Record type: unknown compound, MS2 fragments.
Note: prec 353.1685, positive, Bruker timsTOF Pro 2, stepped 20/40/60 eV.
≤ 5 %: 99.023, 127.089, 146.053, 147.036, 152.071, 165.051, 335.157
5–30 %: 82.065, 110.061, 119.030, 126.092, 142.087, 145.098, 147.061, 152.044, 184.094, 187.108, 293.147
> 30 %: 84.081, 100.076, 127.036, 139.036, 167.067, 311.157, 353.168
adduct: [M+H]+
formula: C18H22F2N2O3
smiles: CC(=O)N1CCCC(O)(C(=O)NCC2(c3ccc(F)cc3F)CC2)C1
